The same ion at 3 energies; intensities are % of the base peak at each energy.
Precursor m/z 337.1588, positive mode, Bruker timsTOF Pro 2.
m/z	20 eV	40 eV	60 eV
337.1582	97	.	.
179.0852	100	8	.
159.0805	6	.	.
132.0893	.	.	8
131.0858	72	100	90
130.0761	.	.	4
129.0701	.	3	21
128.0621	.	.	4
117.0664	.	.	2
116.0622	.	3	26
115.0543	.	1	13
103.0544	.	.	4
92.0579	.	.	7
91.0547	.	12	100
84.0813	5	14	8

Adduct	[M+H]+
Fragments	131.0858 C10H11+; 129.0701 C10H9+; 116.0622 C9H8+; 115.0543 C9H7+; 91.0547 C7H7+; 84.0813 C5H10N+
Formula	C17H24N2O3S
Smiles	CS(=O)(=O)NC1CCN(C(=O)C2CCc3ccccc3C2)CC1
